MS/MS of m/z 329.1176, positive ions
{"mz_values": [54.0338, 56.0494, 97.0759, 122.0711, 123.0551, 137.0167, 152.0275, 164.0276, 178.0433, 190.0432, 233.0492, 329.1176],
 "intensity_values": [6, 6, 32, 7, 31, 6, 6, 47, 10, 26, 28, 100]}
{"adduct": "[M+H]+", "formula": "C15H16N6OS", "precursor_ion": "C15H17N6OS+", "fragments": "164.0276 C7H6N3S+; 123.0551 C6H7N2O+; 97.0759 C5H9N2+", "smiles": "Cc1cc(C(=O)NC2CN(c3ncnc4ccsc34)C2)n(C)n1", "instrument": "Orbitrap ID-X, MSn scans merged into one pseudo-MS2", "collision_energy": "merged NCE 20/40/45/60"}
